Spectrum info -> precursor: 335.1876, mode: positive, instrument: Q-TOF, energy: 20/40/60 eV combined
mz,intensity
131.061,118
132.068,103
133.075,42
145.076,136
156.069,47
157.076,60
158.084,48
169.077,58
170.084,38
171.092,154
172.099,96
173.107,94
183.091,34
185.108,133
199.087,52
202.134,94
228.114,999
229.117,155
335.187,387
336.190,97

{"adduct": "[M+H]+", "formula": "C20H22N4O", "smiles": "c1(NC(=O)N2CCCC(c3nc4ccccc4[nH]3)C2)cccc(C)c1"}
